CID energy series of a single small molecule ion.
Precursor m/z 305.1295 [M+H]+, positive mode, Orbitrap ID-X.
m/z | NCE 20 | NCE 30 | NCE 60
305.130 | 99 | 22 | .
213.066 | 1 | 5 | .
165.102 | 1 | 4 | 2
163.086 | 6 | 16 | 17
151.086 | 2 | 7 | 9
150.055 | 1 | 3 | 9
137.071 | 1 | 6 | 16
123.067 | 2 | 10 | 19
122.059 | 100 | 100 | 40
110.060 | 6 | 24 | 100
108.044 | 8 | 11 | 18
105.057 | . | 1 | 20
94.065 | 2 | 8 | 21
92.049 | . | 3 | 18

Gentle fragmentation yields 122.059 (C7H8NO+) as the main ion, while stronger fragmentation makes 110.060 (C6H8NO+) the main ion.
1. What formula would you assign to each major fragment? 163.086 C9H11N2O+, 137.071 C7H9N2O+, 123.067 C7H9NO+, 122.059 C7H8NO+, 110.060 C6H8NO+, 108.044 C6H6NO+, 105.057 C7H7N+, 94.065 C6H8N+
2. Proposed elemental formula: C16H17FN2O3
3. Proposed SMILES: c1ccc(CN(C)C(=O)COc2ccc(F)cc2)c(OC)n1
4. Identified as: 2-(4-FLUOROPHENOXY)-N-[(2-METHOXYPYRIDIN-3-YL)METHYL]-N-METHYLACETAMIDE
